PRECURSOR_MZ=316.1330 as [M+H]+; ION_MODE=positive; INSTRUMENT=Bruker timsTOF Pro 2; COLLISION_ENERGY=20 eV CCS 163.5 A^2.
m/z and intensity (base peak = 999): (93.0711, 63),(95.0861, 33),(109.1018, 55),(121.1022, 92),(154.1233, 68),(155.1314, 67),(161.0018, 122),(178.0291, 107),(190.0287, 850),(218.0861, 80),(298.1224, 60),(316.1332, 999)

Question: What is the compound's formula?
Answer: C13H21N3O4S
Question: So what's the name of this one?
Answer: 5-methyl-4-{[4-(oxolan-2-yl)piperidin-1-yl]sulfonyl}-1,2-oxazol-3-amine
Question: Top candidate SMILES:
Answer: Cc1onc(N)c1S(=O)(=O)N1CCC(C2CCCO2)CC1
